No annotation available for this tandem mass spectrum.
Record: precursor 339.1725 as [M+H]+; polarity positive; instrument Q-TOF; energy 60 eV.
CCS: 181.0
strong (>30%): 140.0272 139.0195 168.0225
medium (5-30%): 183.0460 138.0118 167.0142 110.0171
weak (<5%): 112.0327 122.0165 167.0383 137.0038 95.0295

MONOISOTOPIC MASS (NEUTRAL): 338.1642
PRECURSOR_FORMULA: C17H24FN2O4+
Which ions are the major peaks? 183.0460 C9H8FO3+; 167.0142 C8H4FO3+; 140.0272 C7H5FO2+; 139.0195 C7H4FO2+; 138.0118 C7H3FO2+
Composition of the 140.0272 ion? C7H5FO2+
Anyone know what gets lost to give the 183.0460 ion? C8H16N2O
Formula: C17H23FN2O4
Equivalents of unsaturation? 7
Predicted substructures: amide; methoxy; tertiary amine; benzene ring; piperidine; morpholine; aryl fluoride
Connectivity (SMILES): O1CCN(C(=O)c2c(F)ccc(OC)c2OC)C2CN(C)CCC12
